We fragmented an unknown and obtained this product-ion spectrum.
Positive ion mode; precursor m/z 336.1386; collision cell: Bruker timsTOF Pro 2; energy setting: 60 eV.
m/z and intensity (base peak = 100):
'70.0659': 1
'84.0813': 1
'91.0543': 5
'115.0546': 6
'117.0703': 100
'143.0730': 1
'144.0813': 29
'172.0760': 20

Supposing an [M+H]+ ion, M works out to 336.1386 - 1.0073 = 335.1313 Da.
Of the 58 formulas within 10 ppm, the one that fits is C16H21N3O3S (+2.9 ppm, RDBE 8).
Proposed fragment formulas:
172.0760 C11H10NO+, loss of C5H12N2O2S
144.0813 C10H10N+, loss of C6H12N2O3S
115.0546 C9H7+, loss of C7H15N3O3S
Fragment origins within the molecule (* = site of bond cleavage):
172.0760 *C(=O)c1cc2c(C)c(C)ccc2[nH]1
144.0813 *c1cc2c(C)c(C)ccc2[nH]1
The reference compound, Cc1ccc2[nH]c(C(=O)N3CCCC3CS(N)(=O)=O)cc2c1C, has the formula C16H21N3O3S.
Stereo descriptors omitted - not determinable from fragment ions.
